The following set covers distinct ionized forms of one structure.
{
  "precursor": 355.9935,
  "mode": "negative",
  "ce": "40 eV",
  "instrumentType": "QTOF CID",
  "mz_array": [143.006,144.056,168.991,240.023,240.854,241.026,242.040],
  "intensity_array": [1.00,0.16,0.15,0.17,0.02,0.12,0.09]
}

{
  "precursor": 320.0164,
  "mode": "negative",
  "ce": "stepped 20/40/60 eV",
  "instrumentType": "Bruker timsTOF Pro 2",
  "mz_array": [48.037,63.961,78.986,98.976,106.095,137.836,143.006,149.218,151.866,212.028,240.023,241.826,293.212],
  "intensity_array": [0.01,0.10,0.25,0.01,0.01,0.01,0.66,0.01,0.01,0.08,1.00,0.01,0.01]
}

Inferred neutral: 321.0241 from 355.9935 as [M+Cl]-; 321.0237 from 320.0164 as [M-H]-
Chemical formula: C12H13ClFNO4S. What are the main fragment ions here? from the [M+Cl]- precursor, 242.040 C11H10ClFNO2-, 240.023 C11H8ClFNO2-, 143.006 C7H5ClF-. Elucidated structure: C1(O)CS(=O)(=O)CC1NC(=O)Cc1ccc(Cl)c(F)c1.
